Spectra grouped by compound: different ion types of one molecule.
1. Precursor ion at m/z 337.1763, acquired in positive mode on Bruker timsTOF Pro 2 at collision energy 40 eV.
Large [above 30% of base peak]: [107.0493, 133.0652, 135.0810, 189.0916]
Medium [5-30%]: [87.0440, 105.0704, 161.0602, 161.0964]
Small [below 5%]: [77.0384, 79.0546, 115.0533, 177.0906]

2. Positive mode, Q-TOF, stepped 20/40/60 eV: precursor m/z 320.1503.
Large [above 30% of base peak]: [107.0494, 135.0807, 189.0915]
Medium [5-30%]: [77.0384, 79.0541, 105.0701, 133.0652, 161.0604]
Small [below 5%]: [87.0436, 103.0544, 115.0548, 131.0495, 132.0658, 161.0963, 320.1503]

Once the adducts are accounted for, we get 336.1690 from 337.1763 as [M+H]+; 336.1696 from 320.1503 as [M+H-NH3]+.
Suggest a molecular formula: C17H24N2O5. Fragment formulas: from the [M+H-NH3]+ precursor, 189.0915 C12H13O2+; 135.0807 C9H11O+; 133.0652 C9H9O+; 107.0494 C7H7O+; 105.0701 C8H9+. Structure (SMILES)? CCOc1ccc(CC(CNC(=O)C2COCCO2)C(N)=O)cc1. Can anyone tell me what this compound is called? 3-[(1,4-dioxan-2-yl)formamido]-2-[(4-ethoxyphenyl)methyl]propanamide.
